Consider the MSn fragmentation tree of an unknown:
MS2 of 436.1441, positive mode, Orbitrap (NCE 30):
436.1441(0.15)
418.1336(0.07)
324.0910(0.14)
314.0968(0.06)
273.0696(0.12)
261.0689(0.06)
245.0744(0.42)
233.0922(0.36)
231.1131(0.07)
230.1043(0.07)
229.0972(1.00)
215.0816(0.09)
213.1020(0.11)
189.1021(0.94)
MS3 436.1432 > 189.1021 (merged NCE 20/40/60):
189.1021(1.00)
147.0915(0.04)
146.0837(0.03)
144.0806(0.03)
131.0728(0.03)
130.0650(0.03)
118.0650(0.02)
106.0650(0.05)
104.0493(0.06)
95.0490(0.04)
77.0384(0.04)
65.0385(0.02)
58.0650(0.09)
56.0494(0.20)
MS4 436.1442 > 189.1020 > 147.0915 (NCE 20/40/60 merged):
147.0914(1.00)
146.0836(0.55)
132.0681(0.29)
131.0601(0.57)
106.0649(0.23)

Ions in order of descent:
C22H22N5O3S+ -(C11H9N3O2S)-> C11H13N2O+ -(C2H2O)-> C9H11N2+
- Name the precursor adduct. [M+H]+
- Composition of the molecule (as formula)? C22H21N5O3S
- Inferred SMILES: Cc1c(C(=O)CSc2n[nH]c(COc3ccccc3)n2)c(=O)n(-c2ccccc2)n1C
